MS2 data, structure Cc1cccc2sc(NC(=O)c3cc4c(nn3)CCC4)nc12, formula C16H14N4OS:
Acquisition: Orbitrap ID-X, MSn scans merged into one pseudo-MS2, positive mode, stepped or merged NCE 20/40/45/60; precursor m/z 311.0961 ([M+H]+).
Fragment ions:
peak(44.9793, 0.05) peak(53.0385, 0.04) peak(65.0385, 0.07) peak(67.0541, 0.04) peak(92.0493, 0.14) peak(93.0572, 0.04) peak(94.0650, 0.05) peak(109.0105, 0.04) peak(119.0602, 0.08) [C7H7N2+] peak(121.0758, 1.00) [C7H9N2+] peak(136.0214, 0.10) [C7H6NS+] peak(164.0163, 0.15) peak(191.0272, 0.55) [C9H7N2OS+] peak(254.0494, 0.05) peak(311.0960, 0.70) [C16H15N4OS+]
